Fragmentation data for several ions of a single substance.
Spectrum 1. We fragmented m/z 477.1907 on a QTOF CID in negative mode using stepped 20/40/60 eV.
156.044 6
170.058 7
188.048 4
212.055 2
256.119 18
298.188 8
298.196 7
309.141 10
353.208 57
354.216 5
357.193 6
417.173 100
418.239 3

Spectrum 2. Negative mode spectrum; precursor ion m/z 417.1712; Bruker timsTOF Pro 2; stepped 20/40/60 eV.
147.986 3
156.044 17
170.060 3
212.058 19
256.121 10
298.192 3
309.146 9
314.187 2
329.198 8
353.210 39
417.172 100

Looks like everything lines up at 418.1768 from 477.1907 as [M+CH3COO]-, 418.1785 from 417.1712 as [M-H]- neutral.
formula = C19H26N6O3S
fragments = from the [M+CH3COO]- precursor, 417.173 C19H25N6O3S-
smiles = CC(C)CN(C(=O)c1ccc2c(c1)S(=O)(=O)Nc1ncnn1-2)C1CCN(C)CC1
